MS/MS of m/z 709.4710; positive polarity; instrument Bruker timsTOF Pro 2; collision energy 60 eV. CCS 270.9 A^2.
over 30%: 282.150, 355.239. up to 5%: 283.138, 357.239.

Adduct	[2M+H]+
Neutral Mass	354.2307
Formula	C22H30N2O2
Rdbe	9
Smiles	CCN(CC)C(=O)c1cccc(NC(=O)C23CC4CC(CC(C4)C2)C3)c1
